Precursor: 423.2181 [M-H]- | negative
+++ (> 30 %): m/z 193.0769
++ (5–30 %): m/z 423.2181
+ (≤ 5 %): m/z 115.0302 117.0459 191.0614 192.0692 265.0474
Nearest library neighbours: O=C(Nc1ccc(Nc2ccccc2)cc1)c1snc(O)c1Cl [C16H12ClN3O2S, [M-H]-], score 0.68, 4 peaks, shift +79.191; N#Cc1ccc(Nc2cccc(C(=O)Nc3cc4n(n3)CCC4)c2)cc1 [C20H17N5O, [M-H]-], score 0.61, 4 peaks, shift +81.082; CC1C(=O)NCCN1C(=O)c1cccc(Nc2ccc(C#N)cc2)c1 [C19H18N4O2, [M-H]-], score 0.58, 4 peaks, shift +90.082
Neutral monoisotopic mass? 424.2263
Give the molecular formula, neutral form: C27H28N4O
Resolved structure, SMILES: n1(C(C(=O)NCc2ccccc2)C2CCNCC2)c(-c2ccccc2)nc2ccccc21
Instrument: Orbitrap ID-X, MSn scans merged into one pseudo-MS2
Which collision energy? merged NCE 20/40/45/60
